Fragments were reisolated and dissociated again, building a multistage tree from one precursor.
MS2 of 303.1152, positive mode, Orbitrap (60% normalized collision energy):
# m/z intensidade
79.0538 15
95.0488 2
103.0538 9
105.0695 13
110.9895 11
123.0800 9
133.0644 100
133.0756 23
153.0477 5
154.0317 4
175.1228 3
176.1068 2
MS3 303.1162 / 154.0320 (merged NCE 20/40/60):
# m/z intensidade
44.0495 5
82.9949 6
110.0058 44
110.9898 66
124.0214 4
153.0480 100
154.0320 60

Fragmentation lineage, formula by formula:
C16H19N2O2S+, minus C9H11NO gives C7H8NOS+
State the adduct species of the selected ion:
[M+H]+
Which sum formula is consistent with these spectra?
C16H18N2O2S
Molecular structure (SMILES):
CCc1ccc(C(=O)NCCNC(=O)c2cccs2)cc1
